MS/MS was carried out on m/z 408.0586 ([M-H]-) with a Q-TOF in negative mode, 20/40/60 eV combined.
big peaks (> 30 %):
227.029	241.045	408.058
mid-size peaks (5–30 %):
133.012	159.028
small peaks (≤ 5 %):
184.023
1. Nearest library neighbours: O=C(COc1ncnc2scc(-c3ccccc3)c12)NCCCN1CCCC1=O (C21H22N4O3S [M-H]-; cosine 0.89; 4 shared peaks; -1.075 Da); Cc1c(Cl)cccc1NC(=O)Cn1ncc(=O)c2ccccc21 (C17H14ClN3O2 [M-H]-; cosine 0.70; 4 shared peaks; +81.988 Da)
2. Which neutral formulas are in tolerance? C11H16F4N3O7P (-0.8 ppm), C21H16ClN3O2S (+1.7 ppm), C17H14F2N3O5P (+4.8 ppm), C13H17FN3O9P (-6.8 ppm), C15H15N5O7S (-8.2 ppm); 225 CHNOPSFCl formulas within 10 ppm
3. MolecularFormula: C21H16ClN3O2S
4. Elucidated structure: Cc1ccc(Cl)cc1NC(=O)Cn1cnc2scc(-c3ccccc3)c2c1=O
5. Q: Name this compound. N-(5-chloro-2-methylphenyl)-2-{4-oxo-5-phenyl-3H,4H-thieno[2,3-d]pyrimidin-3-yl}acetamide
